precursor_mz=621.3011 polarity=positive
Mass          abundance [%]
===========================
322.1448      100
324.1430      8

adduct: [2M+Na]+
formula: C15H25NO3S
instrument: Bruker timsTOF Pro 2
collision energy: 40 eV
ccs: 247.0
